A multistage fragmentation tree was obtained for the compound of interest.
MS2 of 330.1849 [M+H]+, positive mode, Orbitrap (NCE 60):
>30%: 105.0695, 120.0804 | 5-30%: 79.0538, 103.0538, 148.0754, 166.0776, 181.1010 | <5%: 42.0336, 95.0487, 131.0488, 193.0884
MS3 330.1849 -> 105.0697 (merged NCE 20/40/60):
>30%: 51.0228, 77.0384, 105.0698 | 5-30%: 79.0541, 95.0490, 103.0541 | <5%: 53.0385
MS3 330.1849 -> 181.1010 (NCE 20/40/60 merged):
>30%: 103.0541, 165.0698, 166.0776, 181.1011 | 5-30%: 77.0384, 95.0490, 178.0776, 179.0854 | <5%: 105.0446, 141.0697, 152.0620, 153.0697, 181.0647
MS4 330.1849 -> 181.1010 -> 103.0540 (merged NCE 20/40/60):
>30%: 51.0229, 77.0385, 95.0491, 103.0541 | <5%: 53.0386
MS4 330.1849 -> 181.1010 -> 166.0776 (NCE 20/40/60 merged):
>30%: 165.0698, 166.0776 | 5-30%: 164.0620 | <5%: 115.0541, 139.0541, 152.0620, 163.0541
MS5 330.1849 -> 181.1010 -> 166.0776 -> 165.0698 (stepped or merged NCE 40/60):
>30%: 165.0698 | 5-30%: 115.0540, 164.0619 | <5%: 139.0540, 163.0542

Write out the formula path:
C23H24NO+ -(C15H15NO)-> C8H9+
C23H24NO+ -(C9H11NO)-> C14H13+ -(C6H6)-> C8H7+
C23H24NO+ -(C9H11NO)-> C14H13+ -(CH3)-> C13H10+ -(H)-> C13H9+
What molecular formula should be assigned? C23H23NO. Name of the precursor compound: 2,2-diphenyl-N-(1-phenylethyl)propanamide. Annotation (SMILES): CC(NC(=O)C(C)(c1ccccc1)c1ccccc1)c1ccccc1.
